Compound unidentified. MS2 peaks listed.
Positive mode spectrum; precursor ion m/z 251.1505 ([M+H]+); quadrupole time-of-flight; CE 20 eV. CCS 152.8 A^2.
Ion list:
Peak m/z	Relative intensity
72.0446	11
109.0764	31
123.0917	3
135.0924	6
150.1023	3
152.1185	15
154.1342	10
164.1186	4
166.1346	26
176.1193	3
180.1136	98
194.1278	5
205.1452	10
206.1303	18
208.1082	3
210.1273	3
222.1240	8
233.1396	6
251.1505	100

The [M+H]+ assignment implies a neutral mass of 251.1505 - 1.0073 = 250.1432 Da.
Within 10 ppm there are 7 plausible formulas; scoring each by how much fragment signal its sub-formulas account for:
C12H18N4O2 +1.0 ppm, 99%
C7H19ClN8 +4.4 ppm, 41%
C10H23N2O3P -5.6 ppm, 67%
Result: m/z 194.1278 explained (C10H16N3O+, C12H18N4O2); not explained (C10H23N2O3P).
The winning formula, C12H18N4O2, shows a +1.0 ppm deviation and RDBE 6.
Explained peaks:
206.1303 C11H16N3O+, loss of formamide (or NH3 + CO) (CH3NO)
205.1452 C11H17N4+, loss of CH2O2
180.1136 C9H14N3O+, loss of C3H5NO
166.1346 C9H16N3+, loss of C3H3NO2
152.1185 C8H14N3+, loss of C4H5NO2
109.0764 C6H9N2+, loss of C6H10N2O2
72.0446 C3H6NO+, loss of C9H13N3O
Substructures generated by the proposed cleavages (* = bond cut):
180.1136 *C(=O)N1CCCc2c(cnn2C)C1
152.1185 *N1CCCc2c(cnn2C)C1
72.0446 *C1(O)CNC1
The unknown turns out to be 3-{1-methyl-1H,4H,5H,6H,7H,8H-pyrazolo[4,3-c]azepine-5-carbonyl}azetidin-3-ol; its formula is C12H18N4O2 and its SMILES is Cn1ncc2c1CCCN(C(=O)C1(O)CNC1)C2.
Isomers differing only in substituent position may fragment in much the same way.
